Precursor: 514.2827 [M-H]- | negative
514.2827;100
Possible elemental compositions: C26H42FNO8 (+1.0 ppm), C26H46Cl2F3NO (-1.7 ppm), C26H45NO7S (-3.3 ppm), C22H42ClN9OS (-4.2 ppm), C30H37F4N3 (-4.6 ppm); 73 CHNOPSFCl formulas within 5 ppm. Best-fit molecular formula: C26H45NO7S. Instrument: Orbitrap ID-X. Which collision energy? NCE 20%.
